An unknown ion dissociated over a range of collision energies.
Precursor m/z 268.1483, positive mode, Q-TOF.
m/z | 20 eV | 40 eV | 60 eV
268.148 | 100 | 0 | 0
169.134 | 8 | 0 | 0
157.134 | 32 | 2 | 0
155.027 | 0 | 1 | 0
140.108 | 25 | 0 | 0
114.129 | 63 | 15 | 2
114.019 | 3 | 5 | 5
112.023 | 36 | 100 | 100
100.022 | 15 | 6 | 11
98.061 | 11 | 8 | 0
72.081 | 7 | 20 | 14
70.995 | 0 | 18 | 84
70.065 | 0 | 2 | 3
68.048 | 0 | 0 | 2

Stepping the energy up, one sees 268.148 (C13H22N3OS+) lose its lead to 112.023 (C5H6NS+).
Adduct: [M+H-H2O]+. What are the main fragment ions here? 157.134 C8H17N2O+, 140.108 C8H14NO+, 114.129 C7H16N+, 112.023 C5H6NS+, 100.022 C4H6NS+, 98.061 C5H8NO+, 72.081 C4H10N+. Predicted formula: C13H23N3O2S. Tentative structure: Cc1ncc(CNC(=O)N(CC(C)(C)O)C(C)C)s1.
